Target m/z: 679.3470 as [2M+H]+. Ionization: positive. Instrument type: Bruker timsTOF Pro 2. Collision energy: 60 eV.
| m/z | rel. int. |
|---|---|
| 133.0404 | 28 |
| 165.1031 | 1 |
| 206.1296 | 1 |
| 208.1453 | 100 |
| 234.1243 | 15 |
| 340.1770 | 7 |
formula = C18H21N5O2
groups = amide; nitrile; pyrrolidine
smiles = CCc1nnc(C23CCCC2CN(C(=O)c2cc(C#N)[nH]c2C)C3)o1
